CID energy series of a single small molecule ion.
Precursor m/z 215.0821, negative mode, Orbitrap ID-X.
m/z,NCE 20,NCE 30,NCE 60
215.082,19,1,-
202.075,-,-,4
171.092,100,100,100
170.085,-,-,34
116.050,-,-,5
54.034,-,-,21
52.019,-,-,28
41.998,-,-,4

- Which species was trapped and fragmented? [M-H]-
- what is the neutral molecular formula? C12H12N2O2
- SMILES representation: [nH]1c(-c2cccc(C)c2)nc(C(=O)O)c1C
- Substance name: 5-methyl-2-(3-methylphenyl)-1H-imidazole-4-carboxylic acid
